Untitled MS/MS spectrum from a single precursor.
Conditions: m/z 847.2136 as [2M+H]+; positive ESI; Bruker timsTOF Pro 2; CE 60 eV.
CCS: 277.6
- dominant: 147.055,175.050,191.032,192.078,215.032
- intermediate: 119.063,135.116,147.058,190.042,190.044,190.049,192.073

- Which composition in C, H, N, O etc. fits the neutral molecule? C19H16F3N3O5
- Annotation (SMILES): O=C(O)CC(NC(=O)Cn1c(=O)[nH]c2ccccc21)c1ccc(OC(F)(F)F)cc1
